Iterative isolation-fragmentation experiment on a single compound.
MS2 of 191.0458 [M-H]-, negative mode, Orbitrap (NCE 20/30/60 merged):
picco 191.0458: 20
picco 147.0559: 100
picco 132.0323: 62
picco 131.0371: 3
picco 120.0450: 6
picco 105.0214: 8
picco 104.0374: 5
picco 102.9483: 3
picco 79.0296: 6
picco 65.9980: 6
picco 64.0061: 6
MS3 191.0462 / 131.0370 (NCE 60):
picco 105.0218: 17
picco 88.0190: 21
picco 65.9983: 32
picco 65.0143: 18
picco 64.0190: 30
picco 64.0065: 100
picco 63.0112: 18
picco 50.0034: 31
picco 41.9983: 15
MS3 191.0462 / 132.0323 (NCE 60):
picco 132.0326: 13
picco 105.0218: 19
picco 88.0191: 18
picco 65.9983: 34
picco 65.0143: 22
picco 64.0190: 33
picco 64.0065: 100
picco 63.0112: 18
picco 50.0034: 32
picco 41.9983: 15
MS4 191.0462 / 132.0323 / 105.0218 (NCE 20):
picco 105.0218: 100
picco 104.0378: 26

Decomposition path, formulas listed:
C9H7N2O3-, minus CH2NO2 gives C8H5NO-
C9H7N2O3-, minus C2H3O2 gives C7H4N2O-, minus CHN gives C6H3NO-
{"formula": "C9H8N2O3", "smiles": "Cn1ncc2c(O)cc(C(=O)O)cc21"}
